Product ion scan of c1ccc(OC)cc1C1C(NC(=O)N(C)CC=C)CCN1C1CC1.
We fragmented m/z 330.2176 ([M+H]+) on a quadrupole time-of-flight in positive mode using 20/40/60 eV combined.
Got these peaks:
[
(330.218 100) "C19H28N3O2+"
(259.145 85) "C15H19N2O2+"
(216.139 56) "C14H18NO+"
(98.060 24) "C5H8NO+"
(190.087 11) "C11H12NO2+"
(70.066 10) "C4H8N+"
(144.058 9)
(159.079 9) "C11H11O+"
(261.160 7) "C15H21N2O2+"
(121.065 6) "C8H9O+"
(91.055 5) "C7H7+"
(202.087 4) "C12H12NO2+"
(273.161 4) "C16H21N2O2+"
(147.081 4) "C10H11O+"
(201.115 3) "C13H15NO+"
]
